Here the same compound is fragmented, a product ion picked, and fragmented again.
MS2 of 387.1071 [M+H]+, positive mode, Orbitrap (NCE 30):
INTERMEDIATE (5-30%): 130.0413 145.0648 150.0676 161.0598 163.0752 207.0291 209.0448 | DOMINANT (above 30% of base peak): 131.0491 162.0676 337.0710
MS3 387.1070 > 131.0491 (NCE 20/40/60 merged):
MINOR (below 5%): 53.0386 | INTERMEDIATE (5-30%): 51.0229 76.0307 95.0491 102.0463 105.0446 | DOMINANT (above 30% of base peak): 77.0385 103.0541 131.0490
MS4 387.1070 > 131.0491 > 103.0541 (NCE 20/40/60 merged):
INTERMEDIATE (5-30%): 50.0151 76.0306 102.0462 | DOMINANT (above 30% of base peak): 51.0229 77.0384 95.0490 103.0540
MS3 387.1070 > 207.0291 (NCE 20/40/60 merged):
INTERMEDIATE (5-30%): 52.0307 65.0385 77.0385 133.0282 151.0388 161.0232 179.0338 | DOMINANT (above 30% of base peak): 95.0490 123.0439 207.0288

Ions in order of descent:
C20H19O8+ -(C11H12O7)-> C9H7O+ -(CO)-> C8H7+
C20H19O8+ -(C10H12O3)-> C10H7O5+
formula: C20H18O8
class: Lignans, neolignans and related compounds > Coumarinolignans
smiles: COc1cc(C2Oc3c(OC)cc4ccc(=O)oc4c3OC2CO)ccc1O
name: Cleomiscosin A
reported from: Hibiscus taiwanensis, Brucea javanica and others
